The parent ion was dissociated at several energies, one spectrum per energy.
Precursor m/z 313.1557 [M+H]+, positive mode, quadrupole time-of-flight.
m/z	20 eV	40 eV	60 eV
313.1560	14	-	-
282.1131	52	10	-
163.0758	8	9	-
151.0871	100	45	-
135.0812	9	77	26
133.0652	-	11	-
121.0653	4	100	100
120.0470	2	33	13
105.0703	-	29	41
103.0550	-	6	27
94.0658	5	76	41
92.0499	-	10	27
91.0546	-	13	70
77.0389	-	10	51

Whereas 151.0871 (C8H11N2O+) is the most intense fragment under gentle conditions, 121.0653 (C8H9O+) prevails under harsh ones.
FORMULA	C18H20N2O3
SMILES	CNC(=O)c1cccc(NC(=O)CCc2cccc(OC)c2)c1
NAME	3-[3-(3-methoxyphenyl)propanamido]-N-methylbenzamide
